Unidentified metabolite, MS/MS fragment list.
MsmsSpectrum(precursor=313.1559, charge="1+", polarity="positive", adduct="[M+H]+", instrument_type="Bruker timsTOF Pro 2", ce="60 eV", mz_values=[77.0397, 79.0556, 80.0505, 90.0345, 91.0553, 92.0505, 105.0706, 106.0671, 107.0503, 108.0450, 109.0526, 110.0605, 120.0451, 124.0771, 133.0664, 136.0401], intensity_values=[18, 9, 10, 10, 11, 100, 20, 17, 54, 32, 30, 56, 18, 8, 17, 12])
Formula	C18H20N2O3
Groups	amide; phenol; benzene ring; pyridine; piperidine
Smiles	Cc1cc(C(=O)N2CCC(c3ccc(O)cc3)CC2)cc(O)n1
